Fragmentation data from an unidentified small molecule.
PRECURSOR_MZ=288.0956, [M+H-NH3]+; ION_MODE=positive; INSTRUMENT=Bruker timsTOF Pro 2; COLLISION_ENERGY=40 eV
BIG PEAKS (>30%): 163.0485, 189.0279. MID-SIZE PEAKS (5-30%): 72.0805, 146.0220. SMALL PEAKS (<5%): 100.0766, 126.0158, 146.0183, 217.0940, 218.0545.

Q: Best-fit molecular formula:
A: C12H15F3N4O2
Q: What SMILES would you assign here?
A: N(C(=O)NCC(C)(C)C(N)=O)c1cc(C(F)(F)F)ccn1
